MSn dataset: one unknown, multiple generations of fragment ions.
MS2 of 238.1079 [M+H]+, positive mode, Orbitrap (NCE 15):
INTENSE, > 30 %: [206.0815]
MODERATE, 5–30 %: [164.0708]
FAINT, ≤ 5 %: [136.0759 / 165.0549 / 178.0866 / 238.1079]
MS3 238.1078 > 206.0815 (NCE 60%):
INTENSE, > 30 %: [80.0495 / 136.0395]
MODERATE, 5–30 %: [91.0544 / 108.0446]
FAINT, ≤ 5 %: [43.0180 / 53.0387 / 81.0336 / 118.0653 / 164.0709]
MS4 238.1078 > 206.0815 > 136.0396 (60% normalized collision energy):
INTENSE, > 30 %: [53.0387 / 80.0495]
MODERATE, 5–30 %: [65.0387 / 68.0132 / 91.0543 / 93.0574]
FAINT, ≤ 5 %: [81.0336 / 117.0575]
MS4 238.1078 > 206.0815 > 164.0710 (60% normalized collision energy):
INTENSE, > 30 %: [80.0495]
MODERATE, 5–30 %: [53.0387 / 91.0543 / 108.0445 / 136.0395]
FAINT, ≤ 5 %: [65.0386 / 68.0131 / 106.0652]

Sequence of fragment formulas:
C12H16NO4+ -(CH4O)-> C11H12NO3+ -(C4H6O)-> C7H6NO2+
C12H16NO4+ -(CH4O)-> C11H12NO3+ -(C2H2O)-> C9H10NO2+
FORMULA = C12H15NO4
SMILES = CCOc1cc(NC(C)=O)ccc1C(=O)OC
NAME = Ethopabate
